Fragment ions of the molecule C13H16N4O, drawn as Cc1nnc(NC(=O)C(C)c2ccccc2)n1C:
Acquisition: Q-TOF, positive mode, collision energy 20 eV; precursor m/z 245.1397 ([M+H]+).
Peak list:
105.071/0.22 (C8H9+)
113.083/1.00 (C4H9N4+)
245.140/0.42 (C13H17N4O+)
Collision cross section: 154.6
